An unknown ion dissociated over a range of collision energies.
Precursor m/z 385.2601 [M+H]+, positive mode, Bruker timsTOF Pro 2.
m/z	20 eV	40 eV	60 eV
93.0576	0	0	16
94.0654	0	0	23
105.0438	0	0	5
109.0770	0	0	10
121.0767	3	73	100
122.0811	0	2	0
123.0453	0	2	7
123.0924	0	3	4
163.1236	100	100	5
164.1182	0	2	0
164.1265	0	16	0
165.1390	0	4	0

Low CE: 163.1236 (C10H15N2+) most intense. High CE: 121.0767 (C7H9N2+) most intense.
FRAGMENTS: 163.1236 C10H15N2+; 121.0767 C7H9N2+; 109.0770 C6H9N2+; 94.0654 C6H8N+; 93.0576 C6H7N+
FORMULA: C22H32N4O2
SMILES: Cc1cc(C(=O)NC2CCN(Cc3ccc(N(C)C(C)C)nc3)CC2)c(C)o1
NAME: 2,5-dimethyl-N-[1-({6-[methyl(propan-2-yl)amino]pyridin-3-yl}methyl)piperidin-4-yl]furan-3-carboxamide
